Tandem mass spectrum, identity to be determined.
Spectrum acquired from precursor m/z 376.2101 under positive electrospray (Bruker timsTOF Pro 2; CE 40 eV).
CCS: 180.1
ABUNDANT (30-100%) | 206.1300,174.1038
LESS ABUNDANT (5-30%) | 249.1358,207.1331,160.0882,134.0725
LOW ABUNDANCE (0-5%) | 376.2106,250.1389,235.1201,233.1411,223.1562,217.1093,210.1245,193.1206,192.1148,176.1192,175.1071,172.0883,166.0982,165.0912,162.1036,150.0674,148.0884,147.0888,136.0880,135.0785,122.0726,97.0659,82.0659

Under [M+H]+, neutral M equals 376.2101 - 1.0073 = 375.2028 Da.
There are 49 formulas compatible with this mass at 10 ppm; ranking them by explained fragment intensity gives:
C14H26FN7O4 -0.6 ppm, 100%
C15H30N5O4P -1.9 ppm, 100%
C17H25N7O3 +2.5 ppm, 100%
Parsimony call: C17H25N7O3 (+2.5 ppm, RDBE 9) beats C14H26FN7O4, which covers the fragments equally but needs more heteroatom kinds.
The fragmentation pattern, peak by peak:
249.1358 C12H17N4O2+, loss of C5H9N3O
206.1300 C11H16N3O+, loss of C6H10N4O2
174.1038 C10H12N3+, loss of C7H14N4O3
160.0882 C9H10N3+, loss of C8H16N4O3
134.0725 C7H8N3+, loss of C10H18N4O3
Pieces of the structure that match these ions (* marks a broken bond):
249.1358 *C(=O)NCC1CC(OC)CN1c1cc(C)ncn1
206.1300 *CC1CC(OC)CN1c1cc(C)ncn1
174.1038 *CC1CC(*)CN1c1cc(C)ncn1
160.0882 *C1CC(*)N(c2cc(C)ncn2)C1
The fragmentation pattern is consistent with C1C(OC)CN(c2cc(C)ncn2)C1CNC(=O)c1cn(CCOC)nn1, formula C17H25N7O3.
Some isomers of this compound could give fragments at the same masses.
